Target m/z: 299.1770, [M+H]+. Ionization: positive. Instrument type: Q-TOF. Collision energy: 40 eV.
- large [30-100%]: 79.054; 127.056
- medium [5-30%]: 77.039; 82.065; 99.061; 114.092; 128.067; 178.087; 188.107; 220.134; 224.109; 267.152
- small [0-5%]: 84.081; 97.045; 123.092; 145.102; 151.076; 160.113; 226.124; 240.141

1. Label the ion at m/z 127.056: C7H8FO+
2. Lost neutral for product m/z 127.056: C8H16N2O2
3. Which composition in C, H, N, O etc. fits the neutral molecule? C15H23FN2O3
4. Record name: 1-(2-cyclopentylidene-2-fluoroacetyl)-2-(methoxymethyl)-N-methylpyrrolidine-2-carboxamide
5. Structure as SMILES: C1CCC(=C(F)C(=O)N2CCCC2(COC)C(=O)NC)C1
